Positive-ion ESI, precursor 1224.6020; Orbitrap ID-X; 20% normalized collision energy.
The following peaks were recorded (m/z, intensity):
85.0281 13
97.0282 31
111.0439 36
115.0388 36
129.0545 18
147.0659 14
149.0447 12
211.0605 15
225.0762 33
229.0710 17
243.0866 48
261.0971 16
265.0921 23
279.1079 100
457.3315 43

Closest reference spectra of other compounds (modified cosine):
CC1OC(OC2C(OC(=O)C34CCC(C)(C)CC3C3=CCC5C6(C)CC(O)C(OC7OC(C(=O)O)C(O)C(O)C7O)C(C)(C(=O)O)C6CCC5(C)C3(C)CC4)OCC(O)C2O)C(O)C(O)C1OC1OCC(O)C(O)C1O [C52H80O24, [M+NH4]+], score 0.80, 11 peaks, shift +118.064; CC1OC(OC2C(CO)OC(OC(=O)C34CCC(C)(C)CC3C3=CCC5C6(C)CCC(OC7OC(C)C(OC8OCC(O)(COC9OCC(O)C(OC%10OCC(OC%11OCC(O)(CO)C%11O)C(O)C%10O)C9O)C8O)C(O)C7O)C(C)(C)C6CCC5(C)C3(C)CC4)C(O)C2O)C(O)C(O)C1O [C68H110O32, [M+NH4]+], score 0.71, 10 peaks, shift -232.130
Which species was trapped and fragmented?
[M+NH4]+
Identify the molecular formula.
C57H90O27
rdbe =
13
Structure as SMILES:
CC1OC(OC2C(OC(=O)C34CCC(C)(C)CC3C3=CCC5C6(C)CC(O)C(OC7OC(CO)C(O)C(O)C7OC7OCC(O)C(O)C7O)C(C)(C(=O)O)C6CCC5(C)C3(C)CC4)OCC(O)C2O)C(O)C(O)C1OC1OCC(O)C(O)C1O
